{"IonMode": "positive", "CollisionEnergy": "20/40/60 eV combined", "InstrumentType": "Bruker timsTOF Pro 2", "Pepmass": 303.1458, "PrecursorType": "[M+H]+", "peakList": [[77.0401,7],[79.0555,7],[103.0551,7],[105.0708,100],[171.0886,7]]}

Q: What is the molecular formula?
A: C15H18N4O3
Q: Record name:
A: 3-[2-(2-phenylpropanamido)propan-2-yl]-1,2,4-oxadiazole-5-carboxamide
Q: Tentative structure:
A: CC(C(=O)NC(C)(C)c1noc(C(N)=O)n1)c1ccccc1
